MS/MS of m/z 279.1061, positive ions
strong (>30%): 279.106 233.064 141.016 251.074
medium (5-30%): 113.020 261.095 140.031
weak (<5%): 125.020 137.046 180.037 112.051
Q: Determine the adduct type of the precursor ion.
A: [M+H]+
Q: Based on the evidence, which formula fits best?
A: C13H12F2N4O
Q: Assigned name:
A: N-(5-cyclobutyl-1H-1,2,4-triazol-3-yl)-2,5-difluorobenzamide
Q: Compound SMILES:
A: O=C(Nc1n[nH]c(C2CCC2)n1)c1cc(F)ccc1F
Q: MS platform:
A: Bruker timsTOF Pro 2
Q: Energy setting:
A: stepped 20/40/60 eV
